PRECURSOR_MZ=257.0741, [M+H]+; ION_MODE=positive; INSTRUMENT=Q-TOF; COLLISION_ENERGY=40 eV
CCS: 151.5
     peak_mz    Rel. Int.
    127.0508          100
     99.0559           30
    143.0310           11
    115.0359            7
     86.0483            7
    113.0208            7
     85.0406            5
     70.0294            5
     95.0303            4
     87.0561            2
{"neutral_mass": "256.0659", "candidate_formulas": "C13H14ClFO2 (+0.7 ppm), C8H11F3N2O4 (-1.0 ppm), C11H10F2N2O3 (+3.4 ppm), C19H9F (-7.8 ppm); 25 CHNOPSFCl formulas within 10 ppm", "formula": "C11H10F2N2O3", "smiles": "C1CN(C(=O)COc2ccc(F)cc2F)C(=O)N1"}
